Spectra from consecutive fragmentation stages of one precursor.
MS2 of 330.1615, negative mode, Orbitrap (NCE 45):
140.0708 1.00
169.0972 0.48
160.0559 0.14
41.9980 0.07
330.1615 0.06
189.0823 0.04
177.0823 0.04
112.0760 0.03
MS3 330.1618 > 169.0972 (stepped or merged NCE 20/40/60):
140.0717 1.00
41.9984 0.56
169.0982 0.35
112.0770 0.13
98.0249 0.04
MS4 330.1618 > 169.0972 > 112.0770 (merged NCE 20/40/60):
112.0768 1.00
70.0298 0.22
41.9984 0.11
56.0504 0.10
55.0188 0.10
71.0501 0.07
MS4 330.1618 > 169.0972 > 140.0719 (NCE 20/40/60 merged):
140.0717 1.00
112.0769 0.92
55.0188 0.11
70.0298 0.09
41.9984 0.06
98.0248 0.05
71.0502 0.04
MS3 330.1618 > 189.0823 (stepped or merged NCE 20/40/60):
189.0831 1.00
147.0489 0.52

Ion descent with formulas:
C18H21FN3O2- -(C10H8FN)-> C8H13N2O2- -(C2H3NO)-> C6H10NO-
C18H21FN3O2- -(C10H8FN)-> C8H13N2O2- -(CH3N)-> C7H10NO2-
C18H21FN3O2- -(C7H11NO2)-> C11H10FN2-
Adduct: [M-H]-
Formula: C18H22FN3O2
Smiles: CC(C)NC(=O)C1CC(=O)N(CCc2c[nH]c3ccc(F)cc23)C1
